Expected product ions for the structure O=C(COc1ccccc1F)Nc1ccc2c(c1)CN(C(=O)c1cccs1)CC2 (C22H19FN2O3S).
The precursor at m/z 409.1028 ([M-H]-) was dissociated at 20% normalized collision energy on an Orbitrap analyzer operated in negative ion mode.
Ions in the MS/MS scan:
82.9956 75 "C4H3S-"
111.0245 194 "C9H3-"
277.0983 88 "C17H13N2O2-"
305.0927 229 "C18H13N2O3-"
351.0963 160 "C20H16FN2OS-"
361.1006 1000 "C21H17N2O2S-"
389.0962 307 "C22H17N2O3S-"
409.1023 228 "C22H18FN2O3S-"
